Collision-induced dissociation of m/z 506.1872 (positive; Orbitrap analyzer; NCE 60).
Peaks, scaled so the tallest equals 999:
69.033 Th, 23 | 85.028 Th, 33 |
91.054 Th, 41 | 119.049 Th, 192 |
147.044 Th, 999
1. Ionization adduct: [M+NH4]+
2. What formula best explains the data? C21H28O13
3. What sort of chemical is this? Phenylpropanoids and polyketides > Cinnamic acids and derivatives > Hydroxycinnamic acids and derivatives
4. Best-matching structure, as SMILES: O=C(C=Cc1ccc(O)cc1)OCC1OC(OC2(CO)OC(CO)C(O)C2O)C(O)C(O)C1O
